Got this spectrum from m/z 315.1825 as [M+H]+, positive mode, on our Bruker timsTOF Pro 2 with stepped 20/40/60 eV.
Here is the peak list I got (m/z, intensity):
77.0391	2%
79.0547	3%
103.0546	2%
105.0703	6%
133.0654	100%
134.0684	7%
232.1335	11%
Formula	C17H22N4O2
Groups	methoxy; tertiary amine; benzene ring; pyrrolidine
Smiles	c1(CN2CC(OC)CC2c2nncn2C)ccc2c(c1)CCO2
